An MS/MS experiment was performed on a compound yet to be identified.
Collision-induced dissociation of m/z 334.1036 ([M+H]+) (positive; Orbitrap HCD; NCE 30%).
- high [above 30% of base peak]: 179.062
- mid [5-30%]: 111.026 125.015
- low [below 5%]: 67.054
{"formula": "C18H20ClNOS", "smiles": "O=C(NCCc1ccsc1)C1(c2ccc(Cl)cc2)CCCC1"}
